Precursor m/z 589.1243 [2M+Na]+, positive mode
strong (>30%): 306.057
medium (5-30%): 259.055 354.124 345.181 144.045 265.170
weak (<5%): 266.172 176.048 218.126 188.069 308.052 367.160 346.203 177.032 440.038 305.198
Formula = C13H14FNO3S
Fragments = 306.057 C13H14FNNaO3S+
Groups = carboxylic acid, amide, thioether, benzene ring, aryl fluoride
Smiles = Cc1ccc(C(=O)NC2(C(=O)O)CCSC2)cc1F
Instrument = Bruker timsTOF Pro 2
Collision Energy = 40 eV
Ccs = 236.9
